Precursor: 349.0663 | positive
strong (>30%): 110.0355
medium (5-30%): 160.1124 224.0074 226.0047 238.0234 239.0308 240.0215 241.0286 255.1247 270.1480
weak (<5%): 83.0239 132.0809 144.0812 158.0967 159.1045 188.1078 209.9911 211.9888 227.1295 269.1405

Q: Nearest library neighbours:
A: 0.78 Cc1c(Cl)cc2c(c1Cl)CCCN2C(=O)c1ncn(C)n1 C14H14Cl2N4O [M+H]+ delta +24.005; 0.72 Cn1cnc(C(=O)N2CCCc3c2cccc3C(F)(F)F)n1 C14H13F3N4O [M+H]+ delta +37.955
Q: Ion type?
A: [M+H]+
Q: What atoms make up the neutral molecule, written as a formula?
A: C15H17BrN4O
Q: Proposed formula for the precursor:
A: C15H18BrN4O+
Q: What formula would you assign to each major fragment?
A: 270.1480 C15H18N4O+; 239.0308 C11H14BrN+; 110.0355 C4H4N3O+
Q: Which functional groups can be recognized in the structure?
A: amide; benzene ring; aryl bromide
Q: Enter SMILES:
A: CCc1cc(Br)cc2c1N(C(=O)c1ncn(C)n1)CCC2
Q: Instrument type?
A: Bruker timsTOF Pro 2
Q: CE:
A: 40 eV
Q: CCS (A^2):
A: 169.3
